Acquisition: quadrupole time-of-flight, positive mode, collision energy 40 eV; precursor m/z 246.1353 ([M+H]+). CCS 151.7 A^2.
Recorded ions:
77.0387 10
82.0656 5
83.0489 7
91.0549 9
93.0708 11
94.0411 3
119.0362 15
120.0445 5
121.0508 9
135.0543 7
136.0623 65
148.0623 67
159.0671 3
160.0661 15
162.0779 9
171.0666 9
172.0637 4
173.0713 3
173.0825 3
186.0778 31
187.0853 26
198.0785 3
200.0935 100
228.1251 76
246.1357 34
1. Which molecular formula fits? C12H15N5O
2. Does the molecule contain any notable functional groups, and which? alcohol; aniline nitrogen; pyrrolidine; imidazole; pyrimidine
3. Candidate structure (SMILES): OC1CCC2CCN(c3ncnc4nc[nH]c34)C12
